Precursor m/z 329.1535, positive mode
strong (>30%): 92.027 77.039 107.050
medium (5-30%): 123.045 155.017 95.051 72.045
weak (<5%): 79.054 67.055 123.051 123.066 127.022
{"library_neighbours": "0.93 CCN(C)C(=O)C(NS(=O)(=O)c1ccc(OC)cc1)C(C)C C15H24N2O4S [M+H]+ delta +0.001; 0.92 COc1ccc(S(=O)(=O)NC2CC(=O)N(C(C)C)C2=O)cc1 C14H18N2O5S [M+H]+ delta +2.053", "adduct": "[M+H]+", "neutral_mass": "328.1457", "formula": "C15H24N2O4S", "precursor_ion": "C15H25N2O4S+", "fragments": "155.017 C7H7O2S+; 107.050 C7H7O+; 95.051 C6H7O+; 92.027 C6H4O+; 77.039 C6H5+", "groups": "amide, methoxy, sulfonamide, benzene ring", "name": "2-(4-methoxybenzenesulfonamido)-N,N,4-trimethylpentanamide", "smiles": "COc1ccc(S(=O)(=O)NC(CC(C)C)C(=O)N(C)C)cc1", "instrument": "Bruker timsTOF Pro 2", "collision_energy": "60 eV", "ccs": "174.4"}
